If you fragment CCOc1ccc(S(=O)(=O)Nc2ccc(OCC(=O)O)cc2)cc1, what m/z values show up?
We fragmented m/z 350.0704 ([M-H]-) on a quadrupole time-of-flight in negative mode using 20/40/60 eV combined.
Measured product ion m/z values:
idx,mz,norm. int.,assignment
1,92.027,7,C6H4O-
2,108.022,6,
3,121.066,15,C8H9O-
4,155.989,10,C6H4O3S-
5,185.028,100,C8H9O3S-
6,350.071,23,C16H16NO6S-
CCS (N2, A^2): 171.1
